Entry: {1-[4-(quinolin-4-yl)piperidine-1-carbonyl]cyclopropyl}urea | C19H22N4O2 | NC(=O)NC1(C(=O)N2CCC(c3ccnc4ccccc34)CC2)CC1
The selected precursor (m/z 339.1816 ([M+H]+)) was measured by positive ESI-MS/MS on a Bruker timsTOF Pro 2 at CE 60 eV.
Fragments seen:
(82.065,8)[C5H8N+] (84.080,6)[C5H10N+] (99.056,28)[C4H7N2O+] (130.066,100)[C9H8N+] (142.066,6)[C10H8N+] (143.073,19)[C10H9N+] (154.065,33)[C11H8N+] (155.072,24)[C11H9N+] (156.081,55)[C11H10N+] (167.074,31)[C12H9N+] (168.081,33)[C12H10N+] (169.089,9)[C12H11N+] (170.097,69)[C12H12N+] (180.080,14)[C13H10N+] (181.090,12)[C13H11N+] (182.096,15)[C13H12N+] (184.113,16)[C13H14N+] (194.097,8)[C14H12N+] (211.121,4) (213.138,21)[C14H17N2+]
CCS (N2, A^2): 179.7
